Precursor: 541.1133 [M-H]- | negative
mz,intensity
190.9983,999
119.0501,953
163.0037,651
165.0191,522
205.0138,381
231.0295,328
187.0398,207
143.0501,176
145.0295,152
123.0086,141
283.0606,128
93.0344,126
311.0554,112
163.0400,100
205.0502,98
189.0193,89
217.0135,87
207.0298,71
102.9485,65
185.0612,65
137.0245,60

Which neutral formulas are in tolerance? C30H22O10 (-1.3 ppm), C21H24F2N6O5S2 (-2.2 ppm), C19H18F4N10O3S (-2.7 ppm); 349 CHNOPSFCl formulas within 5 ppm. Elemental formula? C30H22O10. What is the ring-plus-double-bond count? 20. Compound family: Phenylpropanoids and polyketides > Flavonoids > Biflavonoids and polyflavonoids. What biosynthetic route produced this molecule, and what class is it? Shikimates and Phenylpropanoids / Flavonoids. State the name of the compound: Rhusflavone. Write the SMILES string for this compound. O=C1CC(c2ccc(O)cc2)Oc2cc(O)c(-c3c(O)cc(O)c4c3OC(c3ccc(O)cc3)CC4=O)c(O)c21. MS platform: Orbitrap ID-X. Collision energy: NCE 60.
